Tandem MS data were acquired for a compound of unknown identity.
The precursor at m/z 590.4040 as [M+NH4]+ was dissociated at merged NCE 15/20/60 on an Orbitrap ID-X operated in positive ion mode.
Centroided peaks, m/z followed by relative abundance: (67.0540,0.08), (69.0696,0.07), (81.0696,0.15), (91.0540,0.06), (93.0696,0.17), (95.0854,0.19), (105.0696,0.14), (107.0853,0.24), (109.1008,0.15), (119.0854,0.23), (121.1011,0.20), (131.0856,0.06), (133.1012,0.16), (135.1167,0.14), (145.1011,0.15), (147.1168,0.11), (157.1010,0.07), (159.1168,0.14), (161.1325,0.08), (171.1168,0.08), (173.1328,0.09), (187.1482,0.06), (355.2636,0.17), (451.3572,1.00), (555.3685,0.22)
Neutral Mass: 572.3713
Precursor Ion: C34H56NO7+
Fragments: 451.3572 C31H47O2+, 119.0854 C9H11+, 107.0853 C8H11+
Formula: C34H52O7
Rdbe: 9
Class: Prenol lipids / Triterpenoids
Np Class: Terpenoids; Triterpenoids; Lanostane, Tirucallane and Euphane triterpenoids
Groups: carboxylic acid; ester; alcohol; steroid-type tetracycle
Smiles: C=C(CCC(C)C1CCC2(C)C3=C(CC(O)C12C)C1(C)CCC(OC(=O)CC(=O)O)C(C)(C)C1CC3)C(C)C(=O)O
